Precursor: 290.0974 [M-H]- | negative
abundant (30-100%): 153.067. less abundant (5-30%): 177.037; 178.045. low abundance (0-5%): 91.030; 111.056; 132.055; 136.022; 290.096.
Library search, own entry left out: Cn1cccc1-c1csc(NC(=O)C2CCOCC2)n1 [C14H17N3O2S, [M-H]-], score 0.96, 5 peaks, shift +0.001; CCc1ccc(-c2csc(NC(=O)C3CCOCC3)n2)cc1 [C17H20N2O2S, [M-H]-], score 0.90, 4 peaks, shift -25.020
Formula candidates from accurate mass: C14H17N3O2S (+1.8 ppm), C8H19F2N3O4S (-6.0 ppm), C9H17F4N3OS (+6.3 ppm), C6H13F4N7O2 (-6.9 ppm), C7H17F3N5O2P (-8.7 ppm); 35 CHNOPSFCl formulas within 10 ppm
State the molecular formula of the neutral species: C14H17N3O2S
Annotated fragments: 178.045 C8H8N3S-
SMILES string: Cn1cccc1-c1csc(NC(=O)CC2CCCO2)n1
MS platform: Bruker timsTOF Pro 2
Energy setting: 40 eV
CCS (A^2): 173.8
